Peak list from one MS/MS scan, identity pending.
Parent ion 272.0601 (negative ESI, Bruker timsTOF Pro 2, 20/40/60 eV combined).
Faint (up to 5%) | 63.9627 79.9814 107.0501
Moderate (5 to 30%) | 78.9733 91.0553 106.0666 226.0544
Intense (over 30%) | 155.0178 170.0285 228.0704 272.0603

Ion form [M-H]-; neutral M computed as 272.0601 + 1.0073 = 273.0674.
How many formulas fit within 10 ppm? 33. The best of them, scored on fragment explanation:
C9H9F2N5O3 +0.1 ppm, 94%
C11H15NO5S +1.0 ppm, 100%
C10H13FN3O3P -1.8 ppm, 96%
C11H15NO5S accounts for m/z 63.9627 as O2S-, something the runner-up C10H13FN3O3P cannot do.
Highest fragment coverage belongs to C11H15NO5S, which deviates by +1.0 ppm and has RDBE 5.
What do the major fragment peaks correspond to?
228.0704 C10H14NO3S-, loss of carbon dioxide (CO2)
226.0544 C10H12NO3S-, loss of formic acid (or H2O + CO) (CH2O2)
170.0285 C7H8NO2S-, loss of C4H6O3
155.0178 C7H7O2S-, loss of C4H7NO3
91.0553 C7H7-, loss of C4H7NO5S
78.9733 HNO2S-, loss of C11H13O3
63.9627 O2S-, loss of C11H14NO3
Substructure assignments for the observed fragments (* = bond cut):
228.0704 *c1ccc(C)c(S(=O)(=O)NCC(C)O)c1
226.0544 *c1ccc(C)c(S(=O)(=O)NCC(C)O)c1
170.0285 *NS(=O)(=O)c1cc(*)ccc1C
155.0178 *c1ccc(C)c(S(*)(=O)=O)c1
Pretty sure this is Cc1ccc(C(=O)O)cc1S(=O)(=O)NCC(C)O - formula checks out as C11H15NO5S.
The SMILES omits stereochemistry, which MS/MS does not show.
